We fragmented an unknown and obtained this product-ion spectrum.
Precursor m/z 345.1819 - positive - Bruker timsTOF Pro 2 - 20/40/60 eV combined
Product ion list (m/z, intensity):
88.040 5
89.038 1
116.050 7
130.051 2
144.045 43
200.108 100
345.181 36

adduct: [M+H]+
neutral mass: 344.1736
formula: C19H24N2O4
groups: carboxylic acid; amide; benzene ring; indole; morpholine
smiles: C1CN(C(=O)c2cn(CC(C)C)c3ccccc23)CC(CC(=O)O)O1
